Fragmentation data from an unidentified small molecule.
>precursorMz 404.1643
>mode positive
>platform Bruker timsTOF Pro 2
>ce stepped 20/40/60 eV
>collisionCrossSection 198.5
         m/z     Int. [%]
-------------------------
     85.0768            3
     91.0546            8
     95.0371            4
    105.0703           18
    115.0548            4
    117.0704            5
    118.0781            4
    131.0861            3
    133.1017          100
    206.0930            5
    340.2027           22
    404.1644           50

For [M+H]+ the neutral molecule weighs 404.1643 - 1.0073 = 403.1570.
We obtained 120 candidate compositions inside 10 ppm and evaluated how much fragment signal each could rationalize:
C13H25N9O2S2 -0.6 ppm, 100%
C11H27FN7O4PS +0.8 ppm, 95%
C20H25N3O4S +1.1 ppm, 100%
C17H26FN3O5S -1.7 ppm, 100%
C10H23F2N9O4S +2.1 ppm, 90%
Fragment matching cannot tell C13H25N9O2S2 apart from C20H25N3O4S; the correct formula is C20H25N3O4S (+1.1 ppm, RDBE 10).
Sub-formulas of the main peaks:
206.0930 C10H12N3O2+, loss of C10H14O2S
133.1017 C10H13+, loss of C10H13N3O4S
118.0781 C9H10+, loss of C11H16N3O4S
117.0704 C9H9+, loss of C11H17N3O4S
115.0548 C9H7+, loss of C11H19N3O4S
95.0371 C5H5NO+, loss of C15H21N2O3S
85.0768 C4H9N2+, loss of C16H17NO4S
For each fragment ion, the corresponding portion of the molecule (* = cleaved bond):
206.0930 *N1CCN(C(=O)c2cc[nH]c(=O)c2)CC1
133.1017 *c1c(C)c(C)cc(C)c1C
95.0371 *c1cc[nH]c(=O)c1
85.0768 *N1CCN(*)CC1
Spectrum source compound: Cc1cc(C)c(C)c(S(=O)(=O)N2CCN(C(=O)c3cc[nH]c(=O)c3)CC2)c1C, C20H25N3O4S.
